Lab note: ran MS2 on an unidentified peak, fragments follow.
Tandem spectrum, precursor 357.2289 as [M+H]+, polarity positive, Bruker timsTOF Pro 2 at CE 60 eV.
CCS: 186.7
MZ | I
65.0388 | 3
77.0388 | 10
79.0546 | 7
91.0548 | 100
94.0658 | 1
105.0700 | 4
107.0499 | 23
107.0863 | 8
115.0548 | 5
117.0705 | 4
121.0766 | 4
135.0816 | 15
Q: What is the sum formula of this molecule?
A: C20H28N4O2
Q: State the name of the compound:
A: (5R,6S)-5-({[(2-ethoxyphenyl)methyl]amino}methyl)-1-methyl-6-(1-methyl-1H-pyrazol-4-yl)piperidin-2-one
Q: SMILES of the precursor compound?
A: CCOc1ccccc1CNCC1CCC(=O)N(C)C1c1cnn(C)c1
